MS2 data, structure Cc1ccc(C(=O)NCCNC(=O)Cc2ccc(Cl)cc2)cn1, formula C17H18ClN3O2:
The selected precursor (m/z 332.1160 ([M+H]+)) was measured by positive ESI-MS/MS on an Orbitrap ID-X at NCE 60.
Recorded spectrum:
<120.044, 100.0>,<92.049, 54.7>,<163.086, 43.9>,<125.015, 24.2>,<110.060, 22.1>,<65.038, 6.9>,<137.071, 4.3>,<196.052, 4.0>,<44.049, 4.0>,<195.068, 3.8>
